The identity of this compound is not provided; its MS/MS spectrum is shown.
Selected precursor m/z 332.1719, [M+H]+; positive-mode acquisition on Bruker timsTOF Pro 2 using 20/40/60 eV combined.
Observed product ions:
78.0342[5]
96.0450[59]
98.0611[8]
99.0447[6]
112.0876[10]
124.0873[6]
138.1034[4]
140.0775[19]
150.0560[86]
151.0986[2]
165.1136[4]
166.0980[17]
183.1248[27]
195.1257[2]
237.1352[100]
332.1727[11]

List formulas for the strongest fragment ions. 237.1352 C11H17N4O2+, 150.0560 C8H8NO2+, 96.0450 C5H6NO+. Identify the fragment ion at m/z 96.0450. C5H6NO+. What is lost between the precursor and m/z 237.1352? C5H5NO. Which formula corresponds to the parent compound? C16H21N5O3. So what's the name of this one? 1-{3-[2-(3-ethyl-1H-1,2,4-triazol-5-yl)morpholin-4-yl]-3-oxopropyl}-1,2-dihydropyridin-2-one. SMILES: CCc1n[nH]c(C2CN(C(=O)CCn3ccccc3=O)CCO2)n1.
